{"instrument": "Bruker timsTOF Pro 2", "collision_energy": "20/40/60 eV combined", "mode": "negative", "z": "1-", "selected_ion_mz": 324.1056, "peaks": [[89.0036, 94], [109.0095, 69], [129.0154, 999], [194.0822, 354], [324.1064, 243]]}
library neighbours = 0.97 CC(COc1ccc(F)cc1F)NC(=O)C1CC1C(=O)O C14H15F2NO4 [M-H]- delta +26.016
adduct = [M-H]-
formula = C16H17F2NO4
fragments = 194.0822 C10H12NO3-; 129.0154 C6H3F2O-; 89.0036 C6HO-
smiles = c1(F)ccc(OC2CCN(C(=O)C3CC3C(=O)O)CC2)c(F)c1
